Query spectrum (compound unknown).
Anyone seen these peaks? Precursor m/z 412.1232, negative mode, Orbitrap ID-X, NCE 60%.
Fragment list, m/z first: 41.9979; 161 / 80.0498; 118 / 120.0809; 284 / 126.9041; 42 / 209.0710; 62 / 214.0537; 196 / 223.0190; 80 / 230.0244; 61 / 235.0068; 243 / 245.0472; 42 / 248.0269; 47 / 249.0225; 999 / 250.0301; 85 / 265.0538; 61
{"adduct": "[M-H]-", "neutral_mass": "413.1306", "precursor_ion": "C22H20ClFN3O2-", "fragments": "41.9979 CNO-", "diagnostic_ions": "41.9979 = cyanate", "formula": "C22H21ClFN3O2", "rdbe": "13", "smiles": "Cc1ccc(C)c(NC(=O)N2CCc3c(c(=O)c4ccc(Cl)c(F)c4n3C)C2)c1"}
